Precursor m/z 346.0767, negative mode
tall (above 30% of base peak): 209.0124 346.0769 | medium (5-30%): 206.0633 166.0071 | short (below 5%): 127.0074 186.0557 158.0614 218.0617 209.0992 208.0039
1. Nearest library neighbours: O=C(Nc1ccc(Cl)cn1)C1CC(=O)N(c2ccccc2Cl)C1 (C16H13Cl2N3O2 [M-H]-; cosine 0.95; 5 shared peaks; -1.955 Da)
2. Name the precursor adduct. [M-H]-
3. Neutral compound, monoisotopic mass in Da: 347.0837
4. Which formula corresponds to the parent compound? C17H15ClFN3O2
5. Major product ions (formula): 209.0124 C9H6ClN2O2-, 206.0633 C11H9FNO2-, 186.0557 C11H8NO2-, 166.0071 C8H5ClNO-
6. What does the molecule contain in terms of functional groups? amide; lactam; benzene ring; pyridine; aryl fluoride; aryl chloride
7. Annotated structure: Cc1ccc(N2CC(C(=O)Nc3ccc(Cl)cn3)CC2=O)c(F)c1
8. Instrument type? Bruker timsTOF Pro 2
9. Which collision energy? 20 eV
10. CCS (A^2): 186.1
